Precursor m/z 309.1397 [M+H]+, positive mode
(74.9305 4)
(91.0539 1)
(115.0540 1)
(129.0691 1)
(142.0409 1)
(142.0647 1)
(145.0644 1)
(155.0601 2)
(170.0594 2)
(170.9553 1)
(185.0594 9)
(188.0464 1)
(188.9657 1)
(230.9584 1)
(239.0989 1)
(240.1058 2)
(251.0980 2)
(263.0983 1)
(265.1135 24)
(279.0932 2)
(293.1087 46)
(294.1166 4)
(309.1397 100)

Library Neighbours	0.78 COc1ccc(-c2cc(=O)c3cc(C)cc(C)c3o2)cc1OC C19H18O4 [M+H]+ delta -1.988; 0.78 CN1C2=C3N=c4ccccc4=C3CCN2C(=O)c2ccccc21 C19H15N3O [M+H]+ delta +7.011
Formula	C19H17FN2O
Precursor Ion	C19H18FN2O+
Smiles	COc1cccc(N2CCc3c(C)nc4c(F)cccc4c32)c1
Instrument	Orbitrap ID-X
Collision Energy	NCE 20/60 merged
